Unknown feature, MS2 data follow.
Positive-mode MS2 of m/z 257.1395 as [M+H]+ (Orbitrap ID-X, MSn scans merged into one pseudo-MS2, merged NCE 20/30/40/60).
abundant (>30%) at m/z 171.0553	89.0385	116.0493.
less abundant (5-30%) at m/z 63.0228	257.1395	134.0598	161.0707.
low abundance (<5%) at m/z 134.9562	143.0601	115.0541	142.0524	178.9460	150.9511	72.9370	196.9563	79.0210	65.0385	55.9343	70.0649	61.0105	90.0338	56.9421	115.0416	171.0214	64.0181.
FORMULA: C14H16N4O
GROUPS: amide, primary amine, benzene ring, pyrrolidine, pyrazole
SMILES: NC1CCN(C(=O)c2ccc(-c3cn[nH]c3)cc2)C1
